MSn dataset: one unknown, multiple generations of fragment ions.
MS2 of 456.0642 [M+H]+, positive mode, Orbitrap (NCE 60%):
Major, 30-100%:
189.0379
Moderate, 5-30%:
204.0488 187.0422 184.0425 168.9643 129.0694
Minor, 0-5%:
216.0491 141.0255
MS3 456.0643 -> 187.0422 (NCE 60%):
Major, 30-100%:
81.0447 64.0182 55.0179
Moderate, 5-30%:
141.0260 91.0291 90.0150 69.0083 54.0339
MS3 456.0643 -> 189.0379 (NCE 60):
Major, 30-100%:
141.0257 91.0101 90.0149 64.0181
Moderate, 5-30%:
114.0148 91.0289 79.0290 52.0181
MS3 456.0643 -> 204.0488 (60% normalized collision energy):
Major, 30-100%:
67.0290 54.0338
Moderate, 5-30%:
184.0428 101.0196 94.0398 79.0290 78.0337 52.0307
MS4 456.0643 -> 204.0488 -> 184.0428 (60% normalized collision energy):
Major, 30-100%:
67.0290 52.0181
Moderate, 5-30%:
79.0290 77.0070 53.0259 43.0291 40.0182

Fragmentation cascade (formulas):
C18H18BrF3N5O+ -(C12H14BrNO)-> C6H4F3N4+
C18H18BrF3N5O+ -(C12H13BrO)-> C6H5F3N5+ -(FH)-> C6H4F2N5+
Formula: C18H17BrF3N5O
Smiles: FC(F)(F)c1nnc2ccc(NCC3(c4cccc(Br)c4)CCOCC3)nn12
